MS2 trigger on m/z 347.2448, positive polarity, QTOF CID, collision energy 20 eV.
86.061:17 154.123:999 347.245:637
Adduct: [M+H]+
Which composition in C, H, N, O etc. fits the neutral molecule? C19H30N4O2
Compound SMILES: O=C(C1COCCN1C1CCCC1)N1CCC(Cn2cccn2)CC1
